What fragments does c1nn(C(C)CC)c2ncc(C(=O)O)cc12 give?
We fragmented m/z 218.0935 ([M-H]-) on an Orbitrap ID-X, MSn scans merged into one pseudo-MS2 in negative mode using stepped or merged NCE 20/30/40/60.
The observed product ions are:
STRONG [30-100%]: [174.103 [C10H12N3-]]
MEDIUM [5-30%]: [97.066 116.025 [C6H2N3-] 118.041 [C6H4N3-] 218.093 [C11H12N3O2-]]
WEAK [0-5%]: [41.003]
